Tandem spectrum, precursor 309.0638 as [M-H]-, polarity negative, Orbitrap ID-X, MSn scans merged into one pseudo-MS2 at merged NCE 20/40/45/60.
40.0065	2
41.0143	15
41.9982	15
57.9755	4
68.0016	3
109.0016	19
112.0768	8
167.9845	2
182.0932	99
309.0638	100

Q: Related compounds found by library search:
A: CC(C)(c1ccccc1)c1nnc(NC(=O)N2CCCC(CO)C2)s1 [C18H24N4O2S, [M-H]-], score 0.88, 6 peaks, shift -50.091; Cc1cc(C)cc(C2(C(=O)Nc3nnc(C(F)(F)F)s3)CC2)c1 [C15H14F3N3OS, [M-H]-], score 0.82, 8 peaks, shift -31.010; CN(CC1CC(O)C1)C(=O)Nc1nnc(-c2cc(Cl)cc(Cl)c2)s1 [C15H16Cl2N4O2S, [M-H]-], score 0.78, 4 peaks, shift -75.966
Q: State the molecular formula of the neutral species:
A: C10H13F3N4O2S
Q: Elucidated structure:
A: O=C(Nc1nnc(C(F)(F)F)s1)N1CCC(CO)CC1
